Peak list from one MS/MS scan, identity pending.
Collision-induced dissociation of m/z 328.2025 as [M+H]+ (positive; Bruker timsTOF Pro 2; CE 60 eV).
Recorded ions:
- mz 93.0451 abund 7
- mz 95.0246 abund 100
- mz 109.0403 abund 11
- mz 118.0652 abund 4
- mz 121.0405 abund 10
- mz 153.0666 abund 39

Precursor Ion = C19H26N3O2+
Fragments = 153.0666 C7H9N2O2+; 109.0403 C5H5N2O+; 95.0246 C4H3N2O+
Formula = C19H25N3O2
Rdbe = 9
Smiles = COCCn1ccc(C(=O)N2CC(C(C)(C)C)c3ccccc32)n1
